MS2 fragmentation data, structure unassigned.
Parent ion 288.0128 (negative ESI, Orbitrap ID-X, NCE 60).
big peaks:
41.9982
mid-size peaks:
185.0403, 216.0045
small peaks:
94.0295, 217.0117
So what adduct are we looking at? [M-H]-. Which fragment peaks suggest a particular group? 41.9982 = cyanate. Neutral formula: C14H8FNO3S. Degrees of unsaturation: 11. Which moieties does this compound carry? imide, thioether, benzene ring, furan, aryl fluoride. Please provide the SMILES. O=C1NC(=O)C(=Cc2ccc(-c3ccc(F)cc3)o2)S1.
